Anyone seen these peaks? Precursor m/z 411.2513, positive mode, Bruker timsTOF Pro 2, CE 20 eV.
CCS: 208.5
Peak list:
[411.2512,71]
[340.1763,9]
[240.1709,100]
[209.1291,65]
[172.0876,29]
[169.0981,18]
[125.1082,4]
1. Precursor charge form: [M+H]+
2. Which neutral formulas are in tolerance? C16H36Cl2N8 (+0.1 ppm), C13H32FN10O2P (+2.2 ppm), C22H30N6O2 (+2.4 ppm), C16H35FN6O3S (-8.6 ppm); 60 CHNOPSFCl formulas within 10 ppm
3. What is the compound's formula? C22H30N6O2
4. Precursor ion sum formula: C22H31N6O2+
5. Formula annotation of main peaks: 340.1763 C18H22N5O2+, 240.1709 C12H22N3O2+, 209.1291 C11H17N2O2+, 172.0876 C10H10N3+, 169.0981 C8H13N2O2+
6. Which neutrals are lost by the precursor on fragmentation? C4H9N (pyrrolidine) to 340.1763
7. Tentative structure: CC(c1ccc(-n2cncn2)cc1)N(C)C(=O)C1CCCN(C(=O)N2CCCC2)C1
